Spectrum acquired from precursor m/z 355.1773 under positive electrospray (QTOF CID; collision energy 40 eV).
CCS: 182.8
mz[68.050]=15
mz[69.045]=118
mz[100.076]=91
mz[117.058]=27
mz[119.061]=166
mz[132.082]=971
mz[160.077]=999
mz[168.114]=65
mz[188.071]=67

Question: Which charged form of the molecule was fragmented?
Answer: [M+H]+
Question: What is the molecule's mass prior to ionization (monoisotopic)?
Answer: 354.1692
Question: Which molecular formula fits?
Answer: C19H22N4O3
Question: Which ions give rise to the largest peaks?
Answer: 160.077 C10H10NO+; 132.082 C9H10N+; 119.061 C7H7N2+; 100.076 C5H10NO+; 69.045 C3H5N2+
Question: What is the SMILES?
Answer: COC1CC(c2ncc[nH]2)N(C(=O)CN2C(=O)CCc3ccccc32)C1
